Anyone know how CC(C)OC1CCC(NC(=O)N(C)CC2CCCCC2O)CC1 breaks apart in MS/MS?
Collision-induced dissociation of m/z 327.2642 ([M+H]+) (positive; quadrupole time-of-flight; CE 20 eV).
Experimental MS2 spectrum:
strong (>30%): 144.1390 327.2654
medium (5-30%): 126.1282 142.0869 158.1544 249.1969 267.2075 309.2545
weak (<5%): 88.0398 170.1180
Collision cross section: 185.8
